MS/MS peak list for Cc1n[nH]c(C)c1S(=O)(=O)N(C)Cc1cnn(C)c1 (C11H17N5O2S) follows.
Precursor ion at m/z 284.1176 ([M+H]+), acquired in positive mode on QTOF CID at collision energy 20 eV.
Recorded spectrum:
95.061=11 (C5H7N2+);124.088=3 (C6H10N3+);125.096=4;159.023=100 (C5H7N2O2S+);161.019=5;188.049=3 (C6H10N3O2S+);202.065=35 (C7H12N3O2S+);204.062=2;284.118=66 (C11H18N5O2S+)
CCS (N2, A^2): 166.8
